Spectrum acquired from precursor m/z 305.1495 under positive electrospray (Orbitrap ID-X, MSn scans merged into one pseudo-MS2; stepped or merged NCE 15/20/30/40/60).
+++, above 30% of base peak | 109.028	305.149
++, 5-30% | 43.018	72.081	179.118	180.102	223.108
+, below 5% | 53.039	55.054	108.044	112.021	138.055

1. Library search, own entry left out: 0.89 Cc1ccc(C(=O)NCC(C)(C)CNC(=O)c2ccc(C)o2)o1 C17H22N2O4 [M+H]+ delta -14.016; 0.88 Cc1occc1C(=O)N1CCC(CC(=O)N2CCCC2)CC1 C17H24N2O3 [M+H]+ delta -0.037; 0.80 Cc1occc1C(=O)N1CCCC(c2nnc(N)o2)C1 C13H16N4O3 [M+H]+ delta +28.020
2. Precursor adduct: [M+H]+
3. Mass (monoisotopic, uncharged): 304.1423
4. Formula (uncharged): C16H20N2O4
5. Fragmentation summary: 223.108 C11H15N2O3+; 180.102 C10H14NO2+; 179.118 C10H15N2O+; 109.028 C6H5O2+; 72.081 C4H10N+; 55.054 C4H7+; 53.039 C4H5+; 43.018 C2H3O+
6. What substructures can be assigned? amide, furan
7. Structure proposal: Cc1occc1C(=O)NCCCCNC(=O)c1ccoc1C
